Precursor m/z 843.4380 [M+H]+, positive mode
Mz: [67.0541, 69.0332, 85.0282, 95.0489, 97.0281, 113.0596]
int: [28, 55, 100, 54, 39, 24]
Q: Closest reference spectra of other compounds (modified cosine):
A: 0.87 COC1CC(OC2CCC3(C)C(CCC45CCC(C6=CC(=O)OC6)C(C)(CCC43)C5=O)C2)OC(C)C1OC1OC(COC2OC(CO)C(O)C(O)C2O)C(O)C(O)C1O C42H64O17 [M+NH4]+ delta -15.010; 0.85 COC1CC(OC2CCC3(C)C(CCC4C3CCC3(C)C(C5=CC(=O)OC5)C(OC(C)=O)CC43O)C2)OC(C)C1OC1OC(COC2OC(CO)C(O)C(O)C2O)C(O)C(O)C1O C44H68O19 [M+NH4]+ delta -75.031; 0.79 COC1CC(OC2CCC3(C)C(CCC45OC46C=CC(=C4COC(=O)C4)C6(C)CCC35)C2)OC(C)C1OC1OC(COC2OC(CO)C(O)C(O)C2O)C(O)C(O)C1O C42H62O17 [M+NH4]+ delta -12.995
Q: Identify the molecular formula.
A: C42H66O17
Q: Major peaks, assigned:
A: 113.0596 C6H9O2+, 97.0281 C5H5O2+, 95.0489 C6H7O+, 85.0282 C4H5O2+, 69.0332 C4H5O+, 67.0541 C5H7+
Q: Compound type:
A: Steroids and steroid derivatives / Steroid lactones
Q: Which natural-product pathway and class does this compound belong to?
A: Terpenoids > Steroids
Q: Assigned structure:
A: COC1CC(OC2CCC3(C)C(CCC4C3CCC3(C)C(C5=CC(=O)OC5)CCC43O)C2)OC(C)C1OC1OC(COC2OC(CO)C(O)C(O)C2O)C(O)C(O)C1O
Q: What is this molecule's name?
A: Echujin
Q: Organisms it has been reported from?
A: Nerium oleander
Q: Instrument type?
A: Orbitrap ID-X
Q: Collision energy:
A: 60% (normalized)
